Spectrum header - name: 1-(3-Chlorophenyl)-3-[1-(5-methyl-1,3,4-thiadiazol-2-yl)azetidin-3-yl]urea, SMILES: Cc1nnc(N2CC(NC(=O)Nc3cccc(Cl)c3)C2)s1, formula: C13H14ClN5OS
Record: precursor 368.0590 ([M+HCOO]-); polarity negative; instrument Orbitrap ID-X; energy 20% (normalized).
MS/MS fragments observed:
322.052 [100] / 126.011 [53] / 41.998 [25] / 183.034 [6] / 61.988 [3]
